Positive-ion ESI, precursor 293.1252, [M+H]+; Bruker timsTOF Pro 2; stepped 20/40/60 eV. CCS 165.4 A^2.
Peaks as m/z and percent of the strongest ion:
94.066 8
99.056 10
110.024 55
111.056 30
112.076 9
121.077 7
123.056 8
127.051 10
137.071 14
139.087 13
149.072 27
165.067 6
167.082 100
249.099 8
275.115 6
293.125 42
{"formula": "C13H16N4O4", "smiles": "Cc1cc(C(=O)NC2COCC2Oc2cnn(C)c2)no1", "name": "5-methyl-N-[(3S,4S)-4-[(1-methyl-1H-pyrazol-4-yl)oxy]oxolan-3-yl]-1,2-oxazole-3-carboxamide"}
